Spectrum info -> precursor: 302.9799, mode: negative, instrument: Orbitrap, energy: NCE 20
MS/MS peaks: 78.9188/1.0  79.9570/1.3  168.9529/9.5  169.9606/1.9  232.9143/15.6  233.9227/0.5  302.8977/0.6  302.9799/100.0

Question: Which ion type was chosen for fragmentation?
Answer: [M-H]-
Question: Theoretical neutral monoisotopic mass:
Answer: 303.9881
Question: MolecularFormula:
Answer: C10H13BrN2O2S
Question: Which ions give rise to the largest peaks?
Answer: 232.9143 C6H4BrNO2S-; 168.9529 C6H4BrN-
Question: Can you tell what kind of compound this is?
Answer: Sulfanilides
Question: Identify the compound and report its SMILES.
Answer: O=S(=O)(Nc1ccc(Br)cc1)N1CCCC1
